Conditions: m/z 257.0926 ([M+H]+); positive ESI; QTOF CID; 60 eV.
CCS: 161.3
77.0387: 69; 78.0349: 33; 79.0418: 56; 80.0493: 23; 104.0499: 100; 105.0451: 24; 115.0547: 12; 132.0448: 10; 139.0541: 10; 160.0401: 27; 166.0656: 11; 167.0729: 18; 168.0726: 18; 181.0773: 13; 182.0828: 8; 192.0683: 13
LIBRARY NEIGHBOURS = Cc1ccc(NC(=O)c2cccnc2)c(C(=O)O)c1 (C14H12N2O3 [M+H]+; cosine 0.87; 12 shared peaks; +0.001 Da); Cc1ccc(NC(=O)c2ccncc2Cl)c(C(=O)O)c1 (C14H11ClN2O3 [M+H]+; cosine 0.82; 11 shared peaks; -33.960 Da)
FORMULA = C14H12N2O3
SMILES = Cc1cccc(C(=O)O)c1NC(=O)c1ccncc1
